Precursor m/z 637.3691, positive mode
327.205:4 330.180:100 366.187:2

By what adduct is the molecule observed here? [2M+Na]+. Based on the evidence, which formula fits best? C16H25N3O3. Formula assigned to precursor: C32H50N6NaO6+. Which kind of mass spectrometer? Bruker timsTOF Pro 2. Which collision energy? 20 eV. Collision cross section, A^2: 257.2.
